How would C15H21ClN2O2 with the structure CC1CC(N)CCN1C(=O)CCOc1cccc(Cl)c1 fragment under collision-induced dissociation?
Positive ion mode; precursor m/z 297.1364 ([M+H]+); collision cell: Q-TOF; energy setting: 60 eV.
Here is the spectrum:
75.023|10% (C6H3+)
77.039|9% (C6H5+)
98.097|11% (C6H12N+)
111.000|100% (C6H4Cl+)
113.015|10% (C6H6Cl+)
139.007|6%
141.011|12% (C7H6ClO+)
CCS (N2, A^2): 173.2
